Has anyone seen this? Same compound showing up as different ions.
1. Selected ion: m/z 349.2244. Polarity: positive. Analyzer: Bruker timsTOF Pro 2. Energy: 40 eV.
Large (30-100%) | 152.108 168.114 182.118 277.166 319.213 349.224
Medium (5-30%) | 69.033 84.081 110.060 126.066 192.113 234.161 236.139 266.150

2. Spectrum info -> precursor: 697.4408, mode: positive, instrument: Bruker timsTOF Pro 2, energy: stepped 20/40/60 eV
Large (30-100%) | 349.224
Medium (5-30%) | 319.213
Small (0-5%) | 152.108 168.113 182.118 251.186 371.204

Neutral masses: 348.2171 from 349.2244 as [M+H]+, 348.2168 from 697.4408 as [2M+H]+.
{"formula": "C18H28N4O3", "fragments": "from the [2M+H]+ precursor, 349.224 C18H29N4O3+, 319.213 C17H27N4O2+", "smiles": "CC(C)N(C)c1cnn(C2CCCN(C(=O)C3(C)COC3)C2)c(=O)c1"}
